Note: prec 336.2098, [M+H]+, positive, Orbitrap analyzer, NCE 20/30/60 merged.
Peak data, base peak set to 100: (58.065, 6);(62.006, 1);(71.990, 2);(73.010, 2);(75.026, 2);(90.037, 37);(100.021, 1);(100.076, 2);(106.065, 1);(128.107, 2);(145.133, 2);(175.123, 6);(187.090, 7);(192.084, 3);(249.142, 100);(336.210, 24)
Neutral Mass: 335.2031
Fragments: 249.142 C14H21N2S+, 187.090 C8H15N2OS+, 90.037 C3H8NS+
Neutral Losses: C4H9NO (morpholine) to 249.142
Formula: C18H29N3OS
Groups: tertiary amine; aniline nitrogen; benzene ring; morpholine
Smiles: CCCCc1ccc(NC(=S)NCCCN2CCOCC2)cc1
